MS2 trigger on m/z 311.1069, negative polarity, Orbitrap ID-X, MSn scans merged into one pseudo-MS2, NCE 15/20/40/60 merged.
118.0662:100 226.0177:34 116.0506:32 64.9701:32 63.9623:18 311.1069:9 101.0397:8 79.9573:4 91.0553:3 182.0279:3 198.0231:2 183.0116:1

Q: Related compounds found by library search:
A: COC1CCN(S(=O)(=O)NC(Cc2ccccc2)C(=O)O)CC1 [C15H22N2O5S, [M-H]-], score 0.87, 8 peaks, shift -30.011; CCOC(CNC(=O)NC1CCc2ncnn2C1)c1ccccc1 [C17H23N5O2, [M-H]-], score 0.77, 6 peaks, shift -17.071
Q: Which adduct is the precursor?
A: [M-H]-
Q: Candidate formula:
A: C14H20N2O4S
Q: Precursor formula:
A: C14H19N2O4S-
Q: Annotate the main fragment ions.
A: 226.0177 C9H8NO4S-, 118.0662 C8H8N-, 116.0506 C8H6N-
Q: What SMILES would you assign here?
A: CC1CCCN1S(=O)(=O)NC(Cc1ccccc1)C(=O)O
